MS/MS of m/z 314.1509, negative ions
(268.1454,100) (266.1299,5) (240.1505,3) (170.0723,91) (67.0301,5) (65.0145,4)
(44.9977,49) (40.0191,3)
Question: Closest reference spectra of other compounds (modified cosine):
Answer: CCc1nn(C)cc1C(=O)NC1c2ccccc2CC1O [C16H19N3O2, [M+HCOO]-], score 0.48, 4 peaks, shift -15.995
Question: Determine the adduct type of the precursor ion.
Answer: [M+HCOO]-
Question: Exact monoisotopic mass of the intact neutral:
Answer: 269.1528
Question: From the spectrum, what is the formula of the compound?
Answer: C16H19N3O
Question: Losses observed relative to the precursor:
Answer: CH2O2 (formic acid from the adduct) to 268.1454
Question: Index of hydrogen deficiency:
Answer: 9
Question: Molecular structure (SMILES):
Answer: OC1CCCCC1Nc1ccnc(-c2ccccc2)n1
Question: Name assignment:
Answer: (1S,2S)-2-[(2-phenylpyrimidin-4-yl)amino]cyclohexan-1-ol
Question: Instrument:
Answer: Orbitrap ID-X, MSn scans merged into one pseudo-MS2
Question: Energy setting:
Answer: NCE 15/20/40/60 merged
